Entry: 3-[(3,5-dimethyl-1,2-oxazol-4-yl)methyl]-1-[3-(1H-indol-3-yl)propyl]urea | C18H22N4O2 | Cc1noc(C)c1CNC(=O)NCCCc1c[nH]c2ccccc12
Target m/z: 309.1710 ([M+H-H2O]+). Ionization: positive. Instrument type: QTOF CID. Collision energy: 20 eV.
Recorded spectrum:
abundant (30-100%):
160.113 [C11H14N+] / 309.172 [C18H21N4O+]
less abundant (5-30%):
186.092 [C12H12NO+] / 162.067 [C8H8N3O+] / 131.086 / 205.109
low abundance (0-5%):
146.097 [C10H12N+] / 164.082 [C8H10N3O+]
CCS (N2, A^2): 180.2
